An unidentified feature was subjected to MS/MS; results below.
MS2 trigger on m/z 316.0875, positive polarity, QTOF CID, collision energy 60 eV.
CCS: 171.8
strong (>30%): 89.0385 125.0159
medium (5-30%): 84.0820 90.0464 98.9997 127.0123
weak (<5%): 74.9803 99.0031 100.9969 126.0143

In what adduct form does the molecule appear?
[M+NH4]+
Formula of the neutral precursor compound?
C13H15ClN2O2S
functional_groups:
nitrile, sulfonamide, benzene ring, aryl chloride
Annotation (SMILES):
O=S(=O)(c1cc(C)ccc1Cl)N(C)C1(C#N)CCC1
